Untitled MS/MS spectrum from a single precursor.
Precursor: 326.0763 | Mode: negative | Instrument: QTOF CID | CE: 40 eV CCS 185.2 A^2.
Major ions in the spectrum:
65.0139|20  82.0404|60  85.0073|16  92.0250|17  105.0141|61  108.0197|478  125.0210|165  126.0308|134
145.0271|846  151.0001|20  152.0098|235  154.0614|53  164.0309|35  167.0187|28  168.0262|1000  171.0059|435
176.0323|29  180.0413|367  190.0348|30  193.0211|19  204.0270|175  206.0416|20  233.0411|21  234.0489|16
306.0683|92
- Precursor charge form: [M-H]-
- Composition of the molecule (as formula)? C14H12F3N3O3
- Translate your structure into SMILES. CCOC(=O)c1cc(NC(=O)Cc2cc(F)c(F)cc2F)[nH]n1
